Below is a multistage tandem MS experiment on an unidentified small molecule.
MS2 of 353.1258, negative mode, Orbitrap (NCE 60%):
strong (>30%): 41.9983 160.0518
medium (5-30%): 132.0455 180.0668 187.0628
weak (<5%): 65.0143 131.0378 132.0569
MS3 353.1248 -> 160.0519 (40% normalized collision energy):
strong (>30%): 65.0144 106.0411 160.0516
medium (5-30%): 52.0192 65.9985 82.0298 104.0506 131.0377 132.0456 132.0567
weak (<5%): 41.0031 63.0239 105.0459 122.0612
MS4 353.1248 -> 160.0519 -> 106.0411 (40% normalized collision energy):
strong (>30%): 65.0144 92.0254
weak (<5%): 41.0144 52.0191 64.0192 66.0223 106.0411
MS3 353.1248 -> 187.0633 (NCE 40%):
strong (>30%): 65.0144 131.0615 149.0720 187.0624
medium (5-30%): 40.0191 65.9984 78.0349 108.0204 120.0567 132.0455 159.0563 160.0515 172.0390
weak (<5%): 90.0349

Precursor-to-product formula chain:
C18H17N4O4- -(C10H11NO3)-> C8H6N3O- -(C3H2O)-> C5H4N3-
C18H17N4O4- -(C9H10O3)-> C9H7N4O-
ADDUCT: [M-H]-
FORMULA: C18H18N4O4
NAME: 7-(3,5-dimethoxybenzoyl)-5,6,7,8-tetrahydropyrazolo[1,5-a]pyrido[4,3-d]pyrimidin-9(1H)-one
SMILES: COc1cc(OC)cc(C(=O)N2CCc3nc4cc[nH]n4c(=O)c3C2)c1
